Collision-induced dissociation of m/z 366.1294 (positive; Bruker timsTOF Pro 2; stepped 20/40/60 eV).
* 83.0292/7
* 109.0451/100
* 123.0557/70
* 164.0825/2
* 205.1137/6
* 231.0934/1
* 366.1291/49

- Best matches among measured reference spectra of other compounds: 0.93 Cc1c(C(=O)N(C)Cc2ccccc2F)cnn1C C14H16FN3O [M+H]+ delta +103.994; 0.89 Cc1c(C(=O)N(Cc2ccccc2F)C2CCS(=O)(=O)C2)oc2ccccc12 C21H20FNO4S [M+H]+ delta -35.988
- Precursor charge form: [M+H]+
- Determine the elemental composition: C17H20FN3O3S
- Note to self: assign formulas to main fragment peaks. 123.0557 C6H7N2O+; 109.0451 C7H6F+
- Report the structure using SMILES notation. Cc1cc(C(=O)N(Cc2ccccc2F)C2CCS(=O)(=O)C2)n(C)n1
- Substance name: N-(1,1-dioxo-1lambda6-thiolan-3-yl)-N-[(2-fluorophenyl)methyl]-1,3-dimethyl-1H-pyrazole-5-carboxamide
